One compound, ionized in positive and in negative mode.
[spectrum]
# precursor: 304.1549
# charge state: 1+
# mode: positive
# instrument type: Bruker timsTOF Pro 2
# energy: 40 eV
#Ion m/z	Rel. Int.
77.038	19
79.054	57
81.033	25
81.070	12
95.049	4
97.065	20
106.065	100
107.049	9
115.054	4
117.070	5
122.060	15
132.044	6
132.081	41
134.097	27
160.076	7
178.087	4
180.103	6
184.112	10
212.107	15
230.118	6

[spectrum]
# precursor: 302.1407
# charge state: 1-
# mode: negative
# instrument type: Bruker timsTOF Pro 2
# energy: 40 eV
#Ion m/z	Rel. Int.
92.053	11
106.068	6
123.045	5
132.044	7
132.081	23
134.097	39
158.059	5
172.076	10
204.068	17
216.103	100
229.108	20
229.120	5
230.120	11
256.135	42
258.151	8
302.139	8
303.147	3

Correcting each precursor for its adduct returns 303.1476 from 304.1549 as [M+H]+, 303.1480 from 302.1407 as [M-H]-.
Predicted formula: C17H21NO4
Peak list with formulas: from the [M+H]+ precursor, 134.097 C9H12N+; 132.081 C9H10N+; 106.065 C7H8N+; 81.033 C5H5O+; 79.054 C6H7+
Structure, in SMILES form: CC(Cc1ccc(NC(=O)C2CC3CCC2O3)cc1)C(=O)O
